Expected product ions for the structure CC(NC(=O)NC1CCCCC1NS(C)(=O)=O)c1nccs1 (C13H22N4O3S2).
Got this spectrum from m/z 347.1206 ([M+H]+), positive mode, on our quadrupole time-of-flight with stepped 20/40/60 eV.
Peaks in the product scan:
intense (> 30 %)	112.022	129.049	193.101
moderate (5–30 %)	155.028	86.006	81.070
faint (≤ 5 %)	98.097	347.121	176.075	108.012
